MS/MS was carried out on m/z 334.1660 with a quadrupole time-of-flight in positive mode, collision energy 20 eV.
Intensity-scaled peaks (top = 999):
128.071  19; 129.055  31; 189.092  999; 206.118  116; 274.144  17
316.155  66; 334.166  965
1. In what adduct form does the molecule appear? [M+H]+
2. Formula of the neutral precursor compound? C18H23NO5
3. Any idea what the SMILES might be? O=C(O)CC1(NC(=O)c2ccc(C3CCOCC3)cc2)CCOC1
